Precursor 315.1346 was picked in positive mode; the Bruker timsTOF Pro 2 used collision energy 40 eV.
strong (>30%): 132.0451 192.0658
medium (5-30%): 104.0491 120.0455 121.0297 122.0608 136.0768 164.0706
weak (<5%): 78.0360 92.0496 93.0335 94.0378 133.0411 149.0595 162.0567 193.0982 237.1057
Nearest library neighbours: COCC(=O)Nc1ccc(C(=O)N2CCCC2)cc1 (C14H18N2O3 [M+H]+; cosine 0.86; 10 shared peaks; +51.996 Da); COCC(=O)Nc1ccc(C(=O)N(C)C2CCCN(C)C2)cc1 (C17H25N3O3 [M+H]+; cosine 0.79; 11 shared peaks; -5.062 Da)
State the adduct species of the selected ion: [M+H]+
Give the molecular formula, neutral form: C17H18N2O4
Give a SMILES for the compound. COCC(=O)Nc1ccc(C(=O)Nc2ccc(OC)cc2)cc1
